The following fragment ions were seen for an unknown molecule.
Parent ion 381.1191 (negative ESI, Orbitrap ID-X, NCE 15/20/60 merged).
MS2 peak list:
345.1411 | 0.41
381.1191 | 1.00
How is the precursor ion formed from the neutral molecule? [M+Cl]-
Ion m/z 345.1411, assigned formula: C19H19F2N2O2-
Elemental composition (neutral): C19H20F2N2O2
Predicted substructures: amide; benzene ring; aryl fluoride
Compound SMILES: CC(C)(CNC(=O)c1ccccc1F)CNC(=O)c1ccccc1F
